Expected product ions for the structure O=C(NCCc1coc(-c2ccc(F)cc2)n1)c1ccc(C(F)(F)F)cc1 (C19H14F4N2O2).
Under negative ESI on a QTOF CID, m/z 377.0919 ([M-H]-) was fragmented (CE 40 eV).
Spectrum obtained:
- Tall [> 30 %]: 145.027 [C7H4F3-]
- Medium [5–30 %]: 135.025 [C8H4FO-]; 231.057 [C12H8FN2O2-]; 377.094 [C19H13F4N2O2-]
- Short [≤ 5 %]: 95.030 [C6H4F-]; 188.032
CCS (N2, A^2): 191.0
